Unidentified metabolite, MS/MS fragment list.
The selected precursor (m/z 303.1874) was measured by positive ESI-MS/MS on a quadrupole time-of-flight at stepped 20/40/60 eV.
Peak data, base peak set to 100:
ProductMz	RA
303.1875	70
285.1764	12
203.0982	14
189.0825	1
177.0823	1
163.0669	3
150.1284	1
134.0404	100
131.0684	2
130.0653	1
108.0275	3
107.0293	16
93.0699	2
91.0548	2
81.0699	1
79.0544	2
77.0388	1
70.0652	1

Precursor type [M+H]+; M(neutral) = 303.1874 - 1.0073 = 302.1801 Da.
Accurate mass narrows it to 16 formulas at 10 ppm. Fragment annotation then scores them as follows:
C18H23FN2O +2.3 ppm, 97%
C8H21F3N8O +3.6 ppm, 18%
C21H22N2 +6.0 ppm, 7%
C11H20F2N8 +7.4 ppm, 25%
C13H26N4O2S +8.2 ppm, 18%
m/z 285.1764 is explained by C18H23FN2O as C18H22FN2+; no subformula of C11H20F2N8 matches it.
On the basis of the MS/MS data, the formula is C18H23FN2O (+2.3 ppm; 8 rings and double bonds).
Key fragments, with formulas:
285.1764 C18H22FN2+, loss of water (H2O)
203.0982 C12H12FN2+, loss of C6H12O
134.0404 C8H5FN+, loss of C10H19NO
107.0293 C7H4F+, loss of C11H20N2O
Answer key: 2-fluoro-5-{[2-(2-hydroxycyclohexyl)pyrrolidin-1-yl]methyl}benzonitrile (C18H23FN2O); SMILES N#Cc1cc(CN2CCCC2C2CCCCC2O)ccc1F
